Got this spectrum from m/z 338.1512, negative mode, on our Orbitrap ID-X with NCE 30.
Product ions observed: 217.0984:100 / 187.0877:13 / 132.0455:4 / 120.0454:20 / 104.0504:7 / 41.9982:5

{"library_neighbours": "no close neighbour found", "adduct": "[M-H]-", "formula": "C19H21N3O3", "smiles": "O=C(NC(Cc1cccnc1)C(=O)NC1CCOC1)c1ccccc1"}
